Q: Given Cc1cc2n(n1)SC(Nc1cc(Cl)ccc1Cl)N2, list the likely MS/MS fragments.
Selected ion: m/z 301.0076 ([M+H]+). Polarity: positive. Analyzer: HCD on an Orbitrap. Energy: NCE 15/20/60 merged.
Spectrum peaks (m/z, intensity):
71.990;4 81.044;5[C4H5N2+]
82.052;13[C4H6N2+] 98.071;4[C4H8N3+]
140.027;100[C5H6N3S+] 161.987;5[C6H6Cl2N+]
267.020;3[C11H9Cl2N4+] 301.008;18[C11H11Cl2N4S+]
